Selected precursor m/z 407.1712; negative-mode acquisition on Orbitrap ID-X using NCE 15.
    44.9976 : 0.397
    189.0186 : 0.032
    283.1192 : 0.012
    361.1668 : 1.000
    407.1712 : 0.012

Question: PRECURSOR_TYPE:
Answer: [M+HCOO]-
Question: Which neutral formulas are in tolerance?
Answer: C12H28ClFN4O5 (-0.6 ppm), C13H26N6O4S (-1.7 ppm), C18H26ClF3N2 (-1.8 ppm), C21H22N4O2 (-3.5 ppm), C13H24ClFN8O (-4.3 ppm); 35 CHNOPSFCl formulas within 5 ppm
Question: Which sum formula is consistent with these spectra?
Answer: C21H22N4O2
Question: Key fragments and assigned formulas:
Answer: 361.1668 C21H21N4O2-
Question: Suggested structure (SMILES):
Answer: Cn1cc(C(=O)NCC2(C(O)c3ccccc3)CC2)c(-c2cccnc2)n1
